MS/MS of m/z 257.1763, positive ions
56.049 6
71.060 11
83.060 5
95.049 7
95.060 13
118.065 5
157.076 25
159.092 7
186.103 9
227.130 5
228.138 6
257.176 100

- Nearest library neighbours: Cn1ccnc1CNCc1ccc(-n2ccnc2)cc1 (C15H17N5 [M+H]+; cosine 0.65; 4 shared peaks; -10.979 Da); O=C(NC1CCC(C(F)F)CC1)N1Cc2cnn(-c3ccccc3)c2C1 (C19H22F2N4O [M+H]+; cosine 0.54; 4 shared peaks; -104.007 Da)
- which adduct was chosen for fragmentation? [M+H]+
- Possible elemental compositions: C15H20N4 (+0.9 ppm), C12H21FN4O (-3.6 ppm)
- Which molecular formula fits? C15H20N4
- Precursor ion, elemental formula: C15H21N4+
- SMILES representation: CCN(c1ccccc1)c1cc(=NC)n(C)c(C)n1
- Which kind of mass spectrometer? Orbitrap ID-X
- Which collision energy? merged NCE 20/60/75
